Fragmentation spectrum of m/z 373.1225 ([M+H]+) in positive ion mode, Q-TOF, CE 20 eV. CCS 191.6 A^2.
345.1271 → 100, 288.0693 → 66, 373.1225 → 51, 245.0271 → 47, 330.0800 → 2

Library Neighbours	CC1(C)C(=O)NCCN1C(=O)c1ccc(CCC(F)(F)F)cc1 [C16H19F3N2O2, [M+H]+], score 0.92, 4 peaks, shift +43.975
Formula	C19H20N2O4S
Smiles	N1(C(=O)c2ccc(-c3ccc4c(c3)OCCO4)s2)CCNC(=O)C1(C)C
